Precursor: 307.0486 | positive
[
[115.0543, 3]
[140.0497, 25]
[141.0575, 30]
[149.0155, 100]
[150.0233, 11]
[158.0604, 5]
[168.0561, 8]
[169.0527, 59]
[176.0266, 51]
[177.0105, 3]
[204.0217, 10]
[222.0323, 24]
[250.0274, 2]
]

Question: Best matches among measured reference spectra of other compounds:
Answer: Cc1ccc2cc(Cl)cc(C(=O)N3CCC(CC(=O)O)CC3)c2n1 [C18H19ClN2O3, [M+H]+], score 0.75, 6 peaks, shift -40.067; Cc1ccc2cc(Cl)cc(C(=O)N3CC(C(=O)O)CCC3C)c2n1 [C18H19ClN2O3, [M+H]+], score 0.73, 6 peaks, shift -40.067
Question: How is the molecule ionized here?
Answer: [M+H]+
Question: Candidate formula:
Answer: C14H11ClN2O4
Question: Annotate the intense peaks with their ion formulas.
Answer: 204.0217 C11H7ClNO+; 176.0266 C10H7ClN+; 141.0575 C10H7N+; 140.0497 C10H6N+
Question: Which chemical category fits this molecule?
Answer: Amino acids, peptides, and analogues
Question: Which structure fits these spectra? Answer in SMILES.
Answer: Clc1cccc(-c2cnc(C(=O)NCC(=O)O)c(O)c2)c1
Question: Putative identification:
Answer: Vadadustat
Question: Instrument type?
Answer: Orbitrap ID-X
Question: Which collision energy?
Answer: 60% (normalized)
